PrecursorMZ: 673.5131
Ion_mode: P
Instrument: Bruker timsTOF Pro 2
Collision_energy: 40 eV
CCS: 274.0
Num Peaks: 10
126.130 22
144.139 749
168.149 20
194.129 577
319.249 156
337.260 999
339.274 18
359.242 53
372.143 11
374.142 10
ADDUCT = [2M+H]+
NEUTRAL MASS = 336.2525
FORMULA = C18H32N4O2
PRECURSOR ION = C36H65N8O4+
FRAGMENTS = 337.260 C18H33N4O2+, 319.249 C18H31N4O+, 194.129 C10H16N3O+, 144.139 C8H18NO+
RDBE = 5
NAME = 3-[5-ethyl-1-(2-methylpropyl)-1H-pyrazol-4-yl]-1-[(2-hydroxycyclohexyl)methyl]-1-methylurea
SMILES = N(C)(CC1CCCCC1O)C(=O)Nc1cnn(CC(C)C)c1CC
